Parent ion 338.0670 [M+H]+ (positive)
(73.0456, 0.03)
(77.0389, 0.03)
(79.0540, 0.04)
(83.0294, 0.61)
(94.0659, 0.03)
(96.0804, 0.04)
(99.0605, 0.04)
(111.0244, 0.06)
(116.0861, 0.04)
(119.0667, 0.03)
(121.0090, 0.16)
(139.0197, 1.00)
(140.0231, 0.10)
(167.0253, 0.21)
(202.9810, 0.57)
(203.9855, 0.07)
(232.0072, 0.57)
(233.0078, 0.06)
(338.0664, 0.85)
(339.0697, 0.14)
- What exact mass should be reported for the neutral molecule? 337.0596
- Possible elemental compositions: C11H17ClFN5S2 (-0.2 ppm), C13H14F3NO4S (+0.5 ppm), C11H9ClFN9O (-1.6 ppm), C8H17F2N3O5S2 (+5.8 ppm), C11H8FN7O5 (+7.8 ppm); 93 CHNOPSFCl formulas within 10 ppm
- Predicted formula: C13H14F3NO4S
- Major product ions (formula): 232.0072 C8H7FNO4S+, 202.9810 C7H4FO4S+, 83.0294 C5H4F+
- SMILES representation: CC1(CC(F)F)CN(S(=O)(=O)c2ccc(C(=O)O)c(F)c2)C1
- Which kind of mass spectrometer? Bruker timsTOF Pro 2
- CE: 20/40/60 eV combined
- Collision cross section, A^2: 168.0
